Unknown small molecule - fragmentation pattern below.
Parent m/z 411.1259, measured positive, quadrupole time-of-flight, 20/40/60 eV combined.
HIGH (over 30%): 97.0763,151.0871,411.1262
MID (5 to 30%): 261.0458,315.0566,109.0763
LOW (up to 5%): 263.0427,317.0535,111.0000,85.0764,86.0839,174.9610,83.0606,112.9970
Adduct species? [M+H]+. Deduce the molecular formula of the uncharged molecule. C18H23ClN4O3S. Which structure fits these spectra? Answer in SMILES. Cc1cc(C)n(CCC(=O)N2CCN(S(=O)(=O)c3ccc(Cl)cc3)CC2)n1.
